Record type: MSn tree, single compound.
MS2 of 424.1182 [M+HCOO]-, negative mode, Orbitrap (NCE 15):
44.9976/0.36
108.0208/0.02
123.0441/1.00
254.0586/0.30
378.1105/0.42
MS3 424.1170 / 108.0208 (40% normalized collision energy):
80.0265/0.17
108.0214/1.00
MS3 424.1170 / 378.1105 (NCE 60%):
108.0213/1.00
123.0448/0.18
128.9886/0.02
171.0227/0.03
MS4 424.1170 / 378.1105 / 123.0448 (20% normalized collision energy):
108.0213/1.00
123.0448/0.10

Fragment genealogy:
C18H22N3O7S-, minus CH2O2 gives C17H20N3O5S-, minus C10H13N3O3S gives C7H7O2-
Which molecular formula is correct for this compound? C17H21N3O5S. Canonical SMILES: COc1ccccc1OCCNS(=O)(=O)c1cc2n(c1)CCCNC2=O.
